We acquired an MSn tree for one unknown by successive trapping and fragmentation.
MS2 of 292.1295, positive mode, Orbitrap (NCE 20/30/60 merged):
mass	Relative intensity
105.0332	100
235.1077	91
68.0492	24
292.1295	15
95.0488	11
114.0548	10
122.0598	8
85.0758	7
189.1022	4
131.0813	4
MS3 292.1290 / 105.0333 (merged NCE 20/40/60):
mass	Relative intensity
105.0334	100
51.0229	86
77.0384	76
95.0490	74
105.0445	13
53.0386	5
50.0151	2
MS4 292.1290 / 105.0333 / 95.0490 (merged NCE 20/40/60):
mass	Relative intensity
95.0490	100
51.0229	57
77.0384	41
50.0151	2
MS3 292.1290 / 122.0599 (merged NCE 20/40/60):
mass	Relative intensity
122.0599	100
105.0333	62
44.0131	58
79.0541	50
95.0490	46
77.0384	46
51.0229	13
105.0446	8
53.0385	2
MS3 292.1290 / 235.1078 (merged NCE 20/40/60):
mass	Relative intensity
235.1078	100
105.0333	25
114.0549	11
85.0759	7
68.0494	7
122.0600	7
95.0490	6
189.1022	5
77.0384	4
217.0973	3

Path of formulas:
C14H18N3O4+, minus C7H13N3O3 gives C7H5O+
C14H18N3O4+, minus C7H10N2O3 gives C7H8NO+
C14H18N3O4+, minus C2H3NO gives C12H15N2O3+
1. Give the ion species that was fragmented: [M+H]+
2. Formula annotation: C14H17N3O4
3. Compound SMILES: NCC(=O)N1CC(NC(=O)c2ccccc2)CC1C(=O)O
4. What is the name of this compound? Danegaptide
